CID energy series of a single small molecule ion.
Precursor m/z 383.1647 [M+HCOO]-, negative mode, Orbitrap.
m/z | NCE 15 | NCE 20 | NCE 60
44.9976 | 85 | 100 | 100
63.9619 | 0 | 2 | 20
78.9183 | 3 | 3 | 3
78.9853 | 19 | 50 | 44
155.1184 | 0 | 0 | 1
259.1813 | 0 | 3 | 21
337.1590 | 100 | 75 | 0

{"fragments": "337.1590 C17H25N2O3S-; 259.1813 C16H23N2O-; 78.9853 CH3O2S-; 63.9619 O2S-", "formula": "C17H26N2O3S", "smiles": "CC(NC(=O)CN(C1CCCCC1)S(C)(=O)=O)c1ccccc1"}
